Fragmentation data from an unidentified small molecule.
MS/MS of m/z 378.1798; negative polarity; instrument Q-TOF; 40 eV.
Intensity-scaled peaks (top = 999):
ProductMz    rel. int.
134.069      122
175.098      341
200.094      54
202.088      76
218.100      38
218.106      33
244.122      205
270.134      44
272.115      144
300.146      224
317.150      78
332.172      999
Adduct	[M+HCOO]-
Neutral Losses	CH2O2 (formic acid from the adduct) to 332.172
Formula	C16H23N5O3
Smiles	COC1CCOCC1NC(=O)c1cc(-c2c(C)nn(C)c2C)n[nH]1
